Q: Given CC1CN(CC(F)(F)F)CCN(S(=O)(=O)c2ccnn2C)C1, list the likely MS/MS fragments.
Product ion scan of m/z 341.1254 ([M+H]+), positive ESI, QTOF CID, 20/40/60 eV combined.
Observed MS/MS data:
mz=71.0737 int=2 [C4H9N+], mz=84.0817 int=8 [C5H10N+], mz=96.0814 int=3 [C6H10N+], mz=97.0401 int=3, mz=106.0468 int=2 [C4H6F2N+], mz=110.0218 int=2 [C3H3F3N+], mz=112.0375 int=3 [C3H5F3N+], mz=126.0531 int=13 [C4H7F3N+], mz=140.0688 int=3 [C5H9F3N+], mz=145.0072 int=12 [C4H5N2O2S+], mz=152.0687 int=13 [C6H9F3N+], mz=153.0655 int=8, mz=154.0842 int=44 [C6H11F3N+], mz=161.0889 int=2 [C7H11F2N2+], mz=176.1127 int=3, mz=188.0493 int=4 [C6H10N3O2S+], mz=194.1032 int=6, mz=195.1109 int=11 [C8H14F3N2+], mz=259.0729 int=17 [C8H14F3N2O2S+], mz=341.1263 int=100 [C12H20F3N4O2S+]
